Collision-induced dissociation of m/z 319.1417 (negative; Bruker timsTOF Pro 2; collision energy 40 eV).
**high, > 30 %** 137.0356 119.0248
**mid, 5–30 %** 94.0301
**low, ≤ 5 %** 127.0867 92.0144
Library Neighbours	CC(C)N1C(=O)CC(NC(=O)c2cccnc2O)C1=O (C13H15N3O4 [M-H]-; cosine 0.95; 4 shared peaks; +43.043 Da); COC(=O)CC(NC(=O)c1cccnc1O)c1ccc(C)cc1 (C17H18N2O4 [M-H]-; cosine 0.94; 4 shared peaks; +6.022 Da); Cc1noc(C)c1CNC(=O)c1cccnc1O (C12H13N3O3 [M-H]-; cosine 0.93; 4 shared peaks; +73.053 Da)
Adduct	[M-H]-
Candidate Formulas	C15H20N4O4 (+1.6 ppm), C18H19F3N2 (-3.3 ppm), C14H25ClN2O4 (-4.1 ppm), C14H23F2N2O2P (+7.7 ppm); 30 CHNOPSFCl formulas within 10 ppm
Formula	C15H20N4O4
Fragments	137.0356 C6H5N2O2-; 127.0867 C6H11N2O-; 119.0248 C6H3N2O-; 94.0301 C5H4NO-
Groups	amide; pyridine; piperazine
Smiles	CC(=O)N1CCN(C(=O)CCNC(=O)c2cccnc2O)CC1
